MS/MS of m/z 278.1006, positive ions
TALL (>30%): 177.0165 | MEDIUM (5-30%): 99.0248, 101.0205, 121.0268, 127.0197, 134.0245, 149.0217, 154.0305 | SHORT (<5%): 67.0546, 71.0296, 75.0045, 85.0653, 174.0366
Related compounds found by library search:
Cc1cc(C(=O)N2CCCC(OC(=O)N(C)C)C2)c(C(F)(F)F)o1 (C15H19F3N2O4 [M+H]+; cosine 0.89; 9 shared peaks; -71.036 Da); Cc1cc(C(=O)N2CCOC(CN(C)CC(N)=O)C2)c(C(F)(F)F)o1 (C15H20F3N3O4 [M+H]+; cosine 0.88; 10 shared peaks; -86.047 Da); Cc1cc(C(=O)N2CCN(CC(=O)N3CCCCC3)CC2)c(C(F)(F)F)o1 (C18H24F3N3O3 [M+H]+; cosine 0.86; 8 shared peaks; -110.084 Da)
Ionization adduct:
[M+H]+
Formula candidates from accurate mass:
C12H14F3NO3 (+2.7 ppm), C10H19N3O2S2 (+5.2 ppm), C12H17F2NO2S (-5.4 ppm), C9H15N3O7 (+8.4 ppm), C9H18F3NO3S (-9.5 ppm); 24 CHNOPSFCl formulas within 10 ppm
Chemical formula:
C12H14F3NO3
Exercise: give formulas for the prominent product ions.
177.0165 C7H4F3O2+, 149.0217 C6H4F3O+, 121.0268 C5H4F3+
Resolved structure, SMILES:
Cc1cc(C(=O)NCC2CCCO2)c(C(F)(F)F)o1
Instrument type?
Bruker timsTOF Pro 2
Energy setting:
40 eV
CCS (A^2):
155.3
